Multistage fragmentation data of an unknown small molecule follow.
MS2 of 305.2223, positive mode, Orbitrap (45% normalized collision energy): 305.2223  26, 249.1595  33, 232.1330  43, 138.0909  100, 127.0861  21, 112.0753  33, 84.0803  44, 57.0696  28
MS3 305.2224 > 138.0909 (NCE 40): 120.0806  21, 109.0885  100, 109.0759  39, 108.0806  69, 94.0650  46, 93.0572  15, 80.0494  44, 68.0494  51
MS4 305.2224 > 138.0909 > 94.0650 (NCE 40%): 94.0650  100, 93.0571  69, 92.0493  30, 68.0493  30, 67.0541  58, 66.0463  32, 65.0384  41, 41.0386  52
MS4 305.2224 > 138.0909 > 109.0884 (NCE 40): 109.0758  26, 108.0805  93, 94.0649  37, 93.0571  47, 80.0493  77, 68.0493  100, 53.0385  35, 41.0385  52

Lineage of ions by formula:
C18H29N2O2+ -(C10H17NO)-> C8H12NO+ -(C2H4O)-> C6H8N+
C18H29N2O2+ -(C10H17NO)-> C8H12NO+ -(CHO)-> C7H11N+
{"adduct": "[M+H]+", "formula": "C18H28N2O2", "smiles": "CC(C)(C)NC(=O)C1CCN(CCCOc2ccccc2)C1"}
